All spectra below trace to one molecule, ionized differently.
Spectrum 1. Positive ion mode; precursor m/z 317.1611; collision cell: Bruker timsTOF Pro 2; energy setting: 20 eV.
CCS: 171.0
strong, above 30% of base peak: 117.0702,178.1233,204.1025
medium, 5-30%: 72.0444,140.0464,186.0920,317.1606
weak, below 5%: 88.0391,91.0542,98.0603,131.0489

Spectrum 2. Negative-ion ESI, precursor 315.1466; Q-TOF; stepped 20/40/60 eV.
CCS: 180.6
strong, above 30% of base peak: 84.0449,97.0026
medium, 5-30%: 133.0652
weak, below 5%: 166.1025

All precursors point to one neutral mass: 316.1538 from 317.1611 as [M+H]+; 316.1539 from 315.1466 as [M-H]-.
formula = C16H20N4O3
fragments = from the [M-H]- precursor, 133.0652 C9H9O-; 84.0449 C4H6NO-
smiles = Cc1noc(CNC(=O)N2CCOC(Cc3ccccc3)C2)n1
